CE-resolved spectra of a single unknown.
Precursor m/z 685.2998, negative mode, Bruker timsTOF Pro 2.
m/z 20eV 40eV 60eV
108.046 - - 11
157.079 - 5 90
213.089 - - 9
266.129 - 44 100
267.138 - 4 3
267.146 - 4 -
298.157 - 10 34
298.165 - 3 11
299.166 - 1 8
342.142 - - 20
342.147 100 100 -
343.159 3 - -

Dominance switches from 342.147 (C18H20N3O4-) to 266.129 (C16H16N3O-) across the collision energy range.
PRECURSOR_TYPE:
[2M-H]-
Identify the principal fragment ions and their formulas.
342.147 C18H20N3O4-; 298.157 C17H20N3O2-; 266.129 C16H16N3O-; 157.079 C10H9N2-; 108.046 C6H6NO-
Molecular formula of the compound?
C18H21N3O4
Report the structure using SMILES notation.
COCC1(C(=O)O)CCN(C(=O)c2ccc3nc(C)c(C)nc3c2)C1
